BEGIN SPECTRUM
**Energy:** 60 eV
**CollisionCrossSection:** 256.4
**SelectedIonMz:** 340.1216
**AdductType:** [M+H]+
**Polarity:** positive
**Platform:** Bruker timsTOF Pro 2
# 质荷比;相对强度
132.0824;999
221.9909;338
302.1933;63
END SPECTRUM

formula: C16H21NO5S
fragments: 132.0824 C9H10N+
smiles: CC(C)CS(=O)(=O)CC(=O)N1CCc2ccccc2C1C(=O)O
